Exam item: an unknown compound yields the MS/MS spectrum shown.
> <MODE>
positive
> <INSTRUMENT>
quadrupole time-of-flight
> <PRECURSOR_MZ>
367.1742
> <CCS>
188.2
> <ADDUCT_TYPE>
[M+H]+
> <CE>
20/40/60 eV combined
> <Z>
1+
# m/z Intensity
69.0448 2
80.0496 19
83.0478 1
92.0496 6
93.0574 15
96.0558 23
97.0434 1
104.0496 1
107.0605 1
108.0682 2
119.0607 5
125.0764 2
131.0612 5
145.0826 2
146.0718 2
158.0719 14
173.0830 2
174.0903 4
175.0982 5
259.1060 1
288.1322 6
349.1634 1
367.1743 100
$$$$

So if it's [M+H]+, the molecule itself is 367.1742 - 1.0073 = 366.1669 Da.
66 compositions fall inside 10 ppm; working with C18H21F3N4O (+0.5 ppm; RDBE 9).
Taking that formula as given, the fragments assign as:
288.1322 C13H17F3N3O+, loss of C5H5N
175.0982 C9H11N4+, loss of C9H11F3O
96.0558 C4H6N3+, loss of C14H16F3NO
92.0496 C6H6N+, loss of C12H16F3N3O
80.0496 C5H6N+, loss of C13H16F3N3O
Substructure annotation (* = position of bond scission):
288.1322 *Cn1cc(NC(=O)CC2CCC(C(F)(F)F)CC2)cn1
175.0982 *Nc1cnn(Cc2ccncc2)c1
96.0558 *Cn1cc(N*)cn1
92.0496 *Cc1ccncc1
Final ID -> O=C(CC1CCC(C(F)(F)F)CC1)Nc1cnn(Cc2ccncc2)c1 | C18H21F3N4O
